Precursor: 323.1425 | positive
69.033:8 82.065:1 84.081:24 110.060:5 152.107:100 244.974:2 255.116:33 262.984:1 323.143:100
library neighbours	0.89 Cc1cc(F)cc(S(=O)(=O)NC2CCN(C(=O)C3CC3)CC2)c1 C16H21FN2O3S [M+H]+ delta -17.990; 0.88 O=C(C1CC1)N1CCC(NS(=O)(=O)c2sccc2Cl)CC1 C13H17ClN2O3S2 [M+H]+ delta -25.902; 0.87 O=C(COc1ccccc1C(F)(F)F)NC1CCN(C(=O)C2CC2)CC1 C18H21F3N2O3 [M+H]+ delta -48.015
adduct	[M+H]+
candidate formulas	C16H22N2O3S (+0.3 ppm), C14H24FO5P (+2.1 ppm), C9H16F6N6 (+3.6 ppm), C13H20F6O2 (-4.7 ppm); 21 CHNOPSFCl formulas within 5 ppm
formula	C16H22N2O3S
rdbe	7
smiles	C1CN(C(=O)C2CC2)CCC1NS(=O)(=O)c1ccccc1C
instrument	Orbitrap ID-X
collision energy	15% (normalized)
